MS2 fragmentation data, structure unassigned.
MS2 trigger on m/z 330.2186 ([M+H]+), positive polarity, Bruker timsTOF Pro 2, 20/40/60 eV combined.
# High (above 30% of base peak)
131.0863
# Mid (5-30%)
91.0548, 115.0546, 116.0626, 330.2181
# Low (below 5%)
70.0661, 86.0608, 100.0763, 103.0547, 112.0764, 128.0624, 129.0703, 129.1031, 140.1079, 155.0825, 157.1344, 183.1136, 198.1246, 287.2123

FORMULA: C19H27N3O2
SMILES: O=C(NCc1ccc(C2CC2)cc1)N1CCC(N2CCOCC2)C1
